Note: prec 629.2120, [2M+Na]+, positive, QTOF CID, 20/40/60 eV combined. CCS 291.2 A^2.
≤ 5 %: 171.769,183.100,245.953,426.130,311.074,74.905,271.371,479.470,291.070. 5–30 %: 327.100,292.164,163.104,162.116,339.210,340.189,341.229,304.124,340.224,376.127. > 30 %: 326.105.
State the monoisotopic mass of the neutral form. 303.1120
Neutral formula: C17H13N5O
